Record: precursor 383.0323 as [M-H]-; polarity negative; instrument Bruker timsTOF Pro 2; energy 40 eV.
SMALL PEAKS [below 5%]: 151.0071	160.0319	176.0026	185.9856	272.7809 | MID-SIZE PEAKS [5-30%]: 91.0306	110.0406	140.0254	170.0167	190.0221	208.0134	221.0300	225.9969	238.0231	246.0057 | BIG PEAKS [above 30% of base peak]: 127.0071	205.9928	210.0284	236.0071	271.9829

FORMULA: C16H9ClF4N4O
SMILES: c1ccnc(-n2ncc(C(=O)Nc3cccc(F)c3)c2C(F)(F)F)c1Cl
NAME: 1-(3-chloropyridin-2-yl)-N-(3-fluorophenyl)-5-(trifluoromethyl)-1H-pyrazole-4-carboxamide
